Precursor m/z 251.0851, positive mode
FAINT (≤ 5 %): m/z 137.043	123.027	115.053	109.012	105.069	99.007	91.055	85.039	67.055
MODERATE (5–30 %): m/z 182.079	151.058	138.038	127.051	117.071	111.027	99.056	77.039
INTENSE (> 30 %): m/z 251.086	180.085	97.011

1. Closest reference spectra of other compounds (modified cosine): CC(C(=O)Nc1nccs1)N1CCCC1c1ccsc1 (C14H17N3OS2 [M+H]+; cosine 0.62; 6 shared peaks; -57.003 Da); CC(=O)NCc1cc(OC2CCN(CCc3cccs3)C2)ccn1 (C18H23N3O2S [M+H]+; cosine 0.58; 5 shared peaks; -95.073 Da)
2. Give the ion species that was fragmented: [M+H-NH3]+
3. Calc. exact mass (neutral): 267.1041
4. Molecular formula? C12H17N3O2S
5. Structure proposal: CC1CC(c2ccsc2)CN1CC(=O)NC(N)=O
6. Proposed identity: {2-[2-methyl-4-(thiophen-3-yl)pyrrolidin-1-yl]acetyl}urea
7. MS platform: Bruker timsTOF Pro 2
8. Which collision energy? 20/40/60 eV combined
9. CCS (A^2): 154.4
